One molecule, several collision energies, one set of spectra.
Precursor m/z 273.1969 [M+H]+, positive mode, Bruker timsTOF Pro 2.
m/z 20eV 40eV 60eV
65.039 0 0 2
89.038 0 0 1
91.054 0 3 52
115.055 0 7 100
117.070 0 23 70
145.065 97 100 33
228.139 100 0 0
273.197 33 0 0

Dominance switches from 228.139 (C15H18NO+) to 115.055 (C9H7+) across the collision energy range.
{"formula": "C17H24N2O", "smiles": "CN(C)C(CNC(=O)c1ccc2c(c1)CCC2)C1CC1"}
